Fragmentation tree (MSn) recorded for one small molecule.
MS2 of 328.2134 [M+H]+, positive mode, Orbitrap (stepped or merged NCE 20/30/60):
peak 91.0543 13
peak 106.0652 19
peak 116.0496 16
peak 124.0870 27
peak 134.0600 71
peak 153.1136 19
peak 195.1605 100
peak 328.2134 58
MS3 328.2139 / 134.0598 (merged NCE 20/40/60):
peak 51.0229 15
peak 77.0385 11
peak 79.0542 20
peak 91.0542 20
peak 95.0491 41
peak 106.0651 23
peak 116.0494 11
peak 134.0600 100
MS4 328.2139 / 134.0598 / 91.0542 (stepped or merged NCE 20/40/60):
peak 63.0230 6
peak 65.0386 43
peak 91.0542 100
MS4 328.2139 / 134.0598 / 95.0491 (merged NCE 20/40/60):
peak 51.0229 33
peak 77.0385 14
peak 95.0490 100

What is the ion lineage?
C18H26N5O+, minus C10H18N4 gives C8H8NO+, minus CHNO gives C7H7+
C18H26N5O+, minus C10H18N4 gives C8H8NO+, minus C2HN gives C6H7O+
1. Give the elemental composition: C18H25N5O
2. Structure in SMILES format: CNc1ccccc1C(=O)N1CCCC(c2nncn2C(C)C)C1
